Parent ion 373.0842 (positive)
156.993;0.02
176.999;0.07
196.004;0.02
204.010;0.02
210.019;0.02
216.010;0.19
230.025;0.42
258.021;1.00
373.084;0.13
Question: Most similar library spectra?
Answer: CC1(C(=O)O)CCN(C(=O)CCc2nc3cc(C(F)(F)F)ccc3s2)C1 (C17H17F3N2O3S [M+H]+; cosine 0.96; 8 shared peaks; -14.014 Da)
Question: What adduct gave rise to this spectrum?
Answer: [M+H]+
Question: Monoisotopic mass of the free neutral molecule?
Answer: 372.0755
Question: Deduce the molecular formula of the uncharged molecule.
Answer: C16H15F3N2O3S
Question: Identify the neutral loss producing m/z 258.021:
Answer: C3H8F3N
Question: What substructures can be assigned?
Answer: carboxylic acid, amide, benzene ring, pyrrolidine, thiazole, trifluoromethyl
Question: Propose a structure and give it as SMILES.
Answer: O=C(O)C1CCCN1C(=O)CCc1nc2cc(C(F)(F)F)ccc2s1
Question: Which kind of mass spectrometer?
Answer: Bruker timsTOF Pro 2
Question: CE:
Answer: stepped 20/40/60 eV
Question: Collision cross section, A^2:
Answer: 181.4
